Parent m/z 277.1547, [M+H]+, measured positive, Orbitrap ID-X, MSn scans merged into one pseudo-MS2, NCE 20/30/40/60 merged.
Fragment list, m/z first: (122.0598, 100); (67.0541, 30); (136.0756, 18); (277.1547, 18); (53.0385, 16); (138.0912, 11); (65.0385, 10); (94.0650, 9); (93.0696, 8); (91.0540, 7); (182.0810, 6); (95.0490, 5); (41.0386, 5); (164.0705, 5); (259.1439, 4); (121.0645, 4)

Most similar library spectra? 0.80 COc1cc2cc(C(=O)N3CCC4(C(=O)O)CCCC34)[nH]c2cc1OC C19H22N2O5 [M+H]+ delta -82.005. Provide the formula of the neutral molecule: C15H20N2O3. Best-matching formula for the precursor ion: C15H21N2O3+. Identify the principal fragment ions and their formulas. 136.0756 C8H10NO+; 122.0598 C7H8NO+; 67.0541 C5H7+. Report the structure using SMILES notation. Cc1cc(C(=O)N2CCC3(CC2)CC3C(=O)O)c(C)[nH]1.
